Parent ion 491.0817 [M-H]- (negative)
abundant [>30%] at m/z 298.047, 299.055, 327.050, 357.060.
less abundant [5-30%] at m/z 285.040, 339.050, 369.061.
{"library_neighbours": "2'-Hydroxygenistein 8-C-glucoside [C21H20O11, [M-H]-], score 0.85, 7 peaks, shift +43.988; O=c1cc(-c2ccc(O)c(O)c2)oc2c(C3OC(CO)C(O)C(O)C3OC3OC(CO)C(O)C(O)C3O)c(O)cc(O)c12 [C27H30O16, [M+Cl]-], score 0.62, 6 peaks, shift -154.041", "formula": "C22H20O13", "class": "Anthracenes", "groups": "carboxylic acid; ketone; phenol; alcohol; benzene ring", "name": "Carminic acid", "smiles": "Cc1c(C(=O)O)c(O)cc2c1C(=O)c1c(O)c(C3OC(CO)C(O)C(O)C3O)c(O)c(O)c1C2=O", "instrument": "Orbitrap ID-X", "collision_energy": "45% (normalized)"}
